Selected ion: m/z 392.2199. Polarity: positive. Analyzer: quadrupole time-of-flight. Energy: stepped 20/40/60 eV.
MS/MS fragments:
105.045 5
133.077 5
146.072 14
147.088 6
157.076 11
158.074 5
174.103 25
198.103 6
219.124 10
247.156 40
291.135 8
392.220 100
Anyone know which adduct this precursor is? [M+H]+
What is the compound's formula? C21H25N7O
Proposed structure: Cc1nc(C(=O)N(C)C)nc(N2CCC(Nc3ccnc4ncccc34)C2)c1C
